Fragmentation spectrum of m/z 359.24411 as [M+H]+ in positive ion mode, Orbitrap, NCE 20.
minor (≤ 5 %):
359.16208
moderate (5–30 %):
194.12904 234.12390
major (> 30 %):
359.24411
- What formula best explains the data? C20H30N4O2
- Putative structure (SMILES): Cc1cc(=O)n(CC(=O)NCCC2=CCCCC2)c(N2CCCCC2)n1
- Name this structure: N-[2-(CYCLOHEX-1-EN-1-YL)ETHYL]-2-[4-METHYL-6-OXO-2-(PIPERIDIN-1-YL)-1,6-DIHYDROPYRIMIDIN-1-YL]ACETAMIDE
